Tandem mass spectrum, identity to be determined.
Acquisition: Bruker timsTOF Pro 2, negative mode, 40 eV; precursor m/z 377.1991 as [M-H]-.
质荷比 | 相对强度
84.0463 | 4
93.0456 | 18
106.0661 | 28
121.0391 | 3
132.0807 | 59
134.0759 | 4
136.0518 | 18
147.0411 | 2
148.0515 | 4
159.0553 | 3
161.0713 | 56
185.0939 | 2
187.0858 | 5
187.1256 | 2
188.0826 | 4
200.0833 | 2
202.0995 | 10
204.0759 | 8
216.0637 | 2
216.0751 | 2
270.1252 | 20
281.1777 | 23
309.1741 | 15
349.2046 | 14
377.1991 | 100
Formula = C22H26N4O2
Smiles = Cc1cccc(NC2CCN(C(=O)c3ccnc(NC(=O)C4CC4)c3)CC2)c1
